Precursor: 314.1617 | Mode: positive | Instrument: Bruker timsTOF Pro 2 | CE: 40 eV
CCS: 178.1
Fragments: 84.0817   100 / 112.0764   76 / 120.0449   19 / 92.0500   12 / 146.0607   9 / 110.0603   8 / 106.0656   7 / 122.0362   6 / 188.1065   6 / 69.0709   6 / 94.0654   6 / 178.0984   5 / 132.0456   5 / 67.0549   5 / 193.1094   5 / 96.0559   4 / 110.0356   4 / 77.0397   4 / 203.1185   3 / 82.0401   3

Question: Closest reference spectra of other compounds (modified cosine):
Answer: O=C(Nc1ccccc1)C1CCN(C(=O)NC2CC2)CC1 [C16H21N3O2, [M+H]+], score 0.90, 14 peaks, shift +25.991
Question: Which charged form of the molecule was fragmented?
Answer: [M+H]+
Question: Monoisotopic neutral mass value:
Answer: 313.1539
Question: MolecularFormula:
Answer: C16H19N5O2
Question: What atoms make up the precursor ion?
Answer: C16H20N5O2+
Question: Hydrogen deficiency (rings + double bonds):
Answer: 10
Question: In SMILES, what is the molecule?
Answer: c1cccc(NC(=O)C2CCCN(C(=O)Nc3cn[nH]c3)C2)c1
Question: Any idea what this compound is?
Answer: N3-phenyl-N1-(1H-pyrazol-4-yl)piperidine-1,3-dicarboxamide
